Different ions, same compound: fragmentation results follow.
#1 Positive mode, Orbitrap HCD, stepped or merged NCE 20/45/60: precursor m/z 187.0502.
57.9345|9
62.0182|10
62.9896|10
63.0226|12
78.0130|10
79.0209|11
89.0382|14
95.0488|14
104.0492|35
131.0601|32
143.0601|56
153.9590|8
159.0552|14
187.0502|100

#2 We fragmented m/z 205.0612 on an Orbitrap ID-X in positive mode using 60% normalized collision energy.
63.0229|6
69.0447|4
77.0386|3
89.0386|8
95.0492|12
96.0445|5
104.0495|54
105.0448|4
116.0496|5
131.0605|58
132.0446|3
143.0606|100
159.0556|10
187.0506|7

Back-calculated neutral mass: 204.0535 from 187.0502 as [M+H-H2O]+, 204.0539 from 205.0612 as [M+H]+.
- Molecular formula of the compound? C10H8N2O3
- Formula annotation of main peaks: from the [M+H-H2O]+ precursor, 159.0552 C9H7N2O+, 143.0601 C9H7N2+, 131.0601 C8H7N2+, 95.0488 C6H7O+, 63.0226 C5H3+
- Identify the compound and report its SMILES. O=C(O)c1cc(-n2ccnc2)ccc1O
